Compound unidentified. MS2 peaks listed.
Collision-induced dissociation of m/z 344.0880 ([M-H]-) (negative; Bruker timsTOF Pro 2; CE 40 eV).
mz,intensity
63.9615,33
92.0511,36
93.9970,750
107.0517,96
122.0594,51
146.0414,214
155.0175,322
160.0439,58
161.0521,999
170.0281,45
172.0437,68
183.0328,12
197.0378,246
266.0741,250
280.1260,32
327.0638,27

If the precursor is [M-H]-, then M = 344.0880 + 1.0073 = 345.0953 Da.
Taking C17H16FN3O2S from the 83 candidates at 10 ppm (+1.6 ppm error, RDBE 11).
The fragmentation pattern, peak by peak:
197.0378 C8H9N2O2S-, loss of C9H6FN
172.0437 C7H10NO2S-, loss of C10H5FN2
170.0281 C7H8NO2S-, loss of C10H7FN2
161.0521 C9H6FN2-, loss of C8H9NO2S
155.0175 C7H7O2S-, loss of C10H8FN3
146.0414 C9H5FN-, loss of C8H10N2O2S
93.9970 CH4NO2S-, loss of C16H11FN2
Substructure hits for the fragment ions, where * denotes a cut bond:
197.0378 *NCc1cccc(S(=O)(=O)NC)c1
172.0437 *c1cccc(S(=O)(=O)NC)c1
170.0281 *c1cccc(S(=O)(=O)NC)c1
161.0521 *Nc1ccnc2c(F)cccc12
The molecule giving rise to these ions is CNS(=O)(=O)c1cccc(CNc2ccnc3c(F)cccc23)c1 (C17H16FN3O2S).
